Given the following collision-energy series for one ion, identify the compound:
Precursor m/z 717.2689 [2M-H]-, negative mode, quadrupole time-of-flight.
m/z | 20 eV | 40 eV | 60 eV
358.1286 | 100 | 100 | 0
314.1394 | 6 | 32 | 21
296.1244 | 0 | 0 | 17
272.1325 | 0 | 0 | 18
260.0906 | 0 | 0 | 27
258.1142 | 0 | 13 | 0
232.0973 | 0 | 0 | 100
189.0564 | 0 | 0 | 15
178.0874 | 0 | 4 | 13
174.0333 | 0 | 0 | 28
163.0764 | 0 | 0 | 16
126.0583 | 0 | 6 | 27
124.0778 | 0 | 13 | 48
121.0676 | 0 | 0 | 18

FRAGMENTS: 358.1286 C19H20NO6-; 314.1394 C18H20NO4-; 126.0583 C6H8NO2-; 124.0778 C7H10NO-; 121.0676 C8H9O-
FORMULA: C19H21NO6
SMILES: C(c1cc(C(=O)O)c(C)o1)N(C)C(=O)C1COc2cc(OC)ccc2C1
